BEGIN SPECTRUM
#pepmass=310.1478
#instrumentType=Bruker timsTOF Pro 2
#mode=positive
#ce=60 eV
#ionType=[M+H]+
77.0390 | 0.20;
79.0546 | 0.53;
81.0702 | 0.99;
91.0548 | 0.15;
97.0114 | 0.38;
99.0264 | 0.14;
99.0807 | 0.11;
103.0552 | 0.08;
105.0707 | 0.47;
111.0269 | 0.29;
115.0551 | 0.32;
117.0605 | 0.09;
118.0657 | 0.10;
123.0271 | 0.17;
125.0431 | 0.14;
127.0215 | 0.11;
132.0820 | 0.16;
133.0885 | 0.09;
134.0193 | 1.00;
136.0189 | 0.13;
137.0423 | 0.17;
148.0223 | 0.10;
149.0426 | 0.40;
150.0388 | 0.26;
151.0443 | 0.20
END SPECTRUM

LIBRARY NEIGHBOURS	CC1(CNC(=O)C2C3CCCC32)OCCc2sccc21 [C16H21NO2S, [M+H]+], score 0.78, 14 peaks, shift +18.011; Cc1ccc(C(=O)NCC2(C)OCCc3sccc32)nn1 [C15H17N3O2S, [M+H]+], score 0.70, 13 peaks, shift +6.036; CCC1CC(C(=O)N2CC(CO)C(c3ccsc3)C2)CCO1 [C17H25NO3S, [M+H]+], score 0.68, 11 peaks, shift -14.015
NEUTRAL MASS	309.1399
FORMULA	C16H23NO3S
PRECURSOR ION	C16H24NO3S+
FRAGMENTS	150.0388 C8H8NS+, 149.0426 C9H9S+, 137.0423 C8H9S+, 134.0193 C8H6S+, 111.0269 C6H7S+, 97.0114 C5H5S+, 81.0702 C6H9+, 79.0546 C6H7+
SMILES	CC1(CNC(=O)C2(O)CCCCC2)OCCc2sccc21
